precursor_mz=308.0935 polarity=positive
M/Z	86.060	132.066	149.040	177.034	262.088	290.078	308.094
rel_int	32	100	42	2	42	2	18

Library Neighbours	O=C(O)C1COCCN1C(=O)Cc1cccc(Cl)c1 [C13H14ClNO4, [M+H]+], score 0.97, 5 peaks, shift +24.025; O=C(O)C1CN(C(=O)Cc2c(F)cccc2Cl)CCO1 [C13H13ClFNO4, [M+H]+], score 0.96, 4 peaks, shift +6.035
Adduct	[M+H]+
Formula	C15H14FNO5
Precursor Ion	C15H15FNO5+
Fragments	262.088 C14H13FNO3+, 149.040 C9H6FO+, 132.066 C5H10NO3+, 86.060 C4H8NO+
Smiles	O=C(O)C1COCCN1C(=O)Cc1coc2cc(F)ccc12
Name	4-[2-(6-fluoro-1-benzofuran-3-yl)acetyl]morpholine-3-carboxylic acid
Instrument	Bruker timsTOF Pro 2
Collision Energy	20 eV
Ccs	167.2
